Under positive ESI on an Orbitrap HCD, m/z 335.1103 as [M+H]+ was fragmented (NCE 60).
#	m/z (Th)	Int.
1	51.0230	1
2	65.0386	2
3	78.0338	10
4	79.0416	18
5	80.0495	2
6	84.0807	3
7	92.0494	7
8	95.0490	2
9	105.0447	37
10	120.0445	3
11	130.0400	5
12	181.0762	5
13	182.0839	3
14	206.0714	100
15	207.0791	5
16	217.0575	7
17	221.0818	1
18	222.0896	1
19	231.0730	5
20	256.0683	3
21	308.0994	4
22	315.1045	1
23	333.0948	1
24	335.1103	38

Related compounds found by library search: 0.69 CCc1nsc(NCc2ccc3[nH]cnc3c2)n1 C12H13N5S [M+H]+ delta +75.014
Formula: C19H12F2N4
Interpreted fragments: 206.0714 C13H8N3+; 92.0494 C6H6N+; 78.0338 C5H4N+
Unsaturation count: 15
What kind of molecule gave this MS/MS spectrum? Diazines / Pyrimidines and pyrimidine derivatives
Structural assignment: c1cccc2nc(-c3ccncc3)nc(Nc3ccc(F)c(F)c3)c12
